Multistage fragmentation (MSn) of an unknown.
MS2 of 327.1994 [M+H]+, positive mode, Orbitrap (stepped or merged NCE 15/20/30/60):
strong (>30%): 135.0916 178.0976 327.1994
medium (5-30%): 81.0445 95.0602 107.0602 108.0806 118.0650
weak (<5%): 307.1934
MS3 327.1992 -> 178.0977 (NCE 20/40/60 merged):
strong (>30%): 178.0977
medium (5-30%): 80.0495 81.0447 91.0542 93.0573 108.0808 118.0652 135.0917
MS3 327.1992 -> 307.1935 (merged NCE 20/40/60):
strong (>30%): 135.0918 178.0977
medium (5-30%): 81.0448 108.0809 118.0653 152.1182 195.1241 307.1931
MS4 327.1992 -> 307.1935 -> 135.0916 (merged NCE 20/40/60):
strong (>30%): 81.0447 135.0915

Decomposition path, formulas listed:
C16H25F2N4O+ -(C7H13F2N)-> C9H12N3O+
C16H25F2N4O+ -(FH)-> C16H24FN4O+ -(C8H13FN2O)-> C8H11N2+
Which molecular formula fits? C16H24F2N4O. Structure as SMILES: O=C(NCC1CCCCC1(F)F)N1CCC(c2cnc[nH]2)CC1.
